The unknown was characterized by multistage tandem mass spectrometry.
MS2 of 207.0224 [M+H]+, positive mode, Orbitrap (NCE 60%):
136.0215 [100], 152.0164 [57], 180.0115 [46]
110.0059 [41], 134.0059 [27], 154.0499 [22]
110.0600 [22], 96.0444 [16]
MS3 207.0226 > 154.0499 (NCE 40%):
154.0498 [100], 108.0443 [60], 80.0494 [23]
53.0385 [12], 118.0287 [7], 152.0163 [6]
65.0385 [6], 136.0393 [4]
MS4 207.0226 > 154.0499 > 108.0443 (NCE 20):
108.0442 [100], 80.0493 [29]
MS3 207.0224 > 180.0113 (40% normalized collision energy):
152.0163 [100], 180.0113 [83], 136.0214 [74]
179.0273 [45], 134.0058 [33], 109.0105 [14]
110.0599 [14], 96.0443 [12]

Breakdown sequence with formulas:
C9H7N2O2S+ -(CHN)-> C8H6NO2S+
formula	C9H6N2O2S
smiles	O=C(O)c1ccc(-c2cscn2)nc1
